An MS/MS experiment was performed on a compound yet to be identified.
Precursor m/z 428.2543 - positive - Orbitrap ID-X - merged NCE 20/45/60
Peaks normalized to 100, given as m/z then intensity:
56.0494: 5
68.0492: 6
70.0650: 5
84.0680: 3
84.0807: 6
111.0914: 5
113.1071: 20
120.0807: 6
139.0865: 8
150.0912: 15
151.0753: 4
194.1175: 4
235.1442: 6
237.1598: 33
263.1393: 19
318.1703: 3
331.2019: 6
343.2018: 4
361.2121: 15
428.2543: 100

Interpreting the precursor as [M+H]+ gives M = 428.2543 - 1.0073, i.e. 427.2470 Da.
We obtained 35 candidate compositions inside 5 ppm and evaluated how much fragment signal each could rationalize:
C24H33N3O4 -0.2 ppm, 100%
C17H33N9O2S -1.8 ppm, 100%
C19H34ClN7O2 +1.8 ppm, 98%
Tied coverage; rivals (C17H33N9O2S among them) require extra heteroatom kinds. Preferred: C24H33N3O4, -0.2 ppm, RDBE 10.
Product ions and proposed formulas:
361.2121 C20H29N2O4+, loss of C4H5N
263.1393 C14H19N2O3+, loss of C10H15NO
237.1598 C13H21N2O2+, loss of C11H13NO2
150.0912 C9H12NO+, loss of C15H22N2O3
113.1071 C6H13N2+, loss of C18H21NO4
Annotated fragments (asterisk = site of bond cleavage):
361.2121 *C1(CC(=O)N2CCN(CCOc3ccccc3OC)CC2)CCOCC1
263.1393 *C(=O)N1CCN(CCOc2ccccc2OC)CC1
237.1598 *N1CCN(CCOc2ccccc2OC)CC1
150.0912 *C1(n2cccc2)CCOCC1
Answer: EiM08-39186; C24H33N3O4; COc1ccccc1OCCN1CCN(C(=O)CC2(n3cccc3)CCOCC2)CC1
